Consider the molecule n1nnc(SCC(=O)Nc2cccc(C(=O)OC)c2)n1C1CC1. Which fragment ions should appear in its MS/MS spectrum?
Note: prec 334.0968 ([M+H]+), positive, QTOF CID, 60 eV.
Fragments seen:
Dominant: 104.0501 [C7H6N+] 120.0451 [C7H6NO+] 122.0068 122.9909 132.0451 [C8H6NO+] 136.0223 [C7H6NS+] 150.0017 164.0721 [C9H10NO2+]. Intermediate: 77.0391 [C6H5+] 90.0343 [C6H4N+] 92.0510 [C6H6N+] 146.0261.
CCS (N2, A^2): 179.2
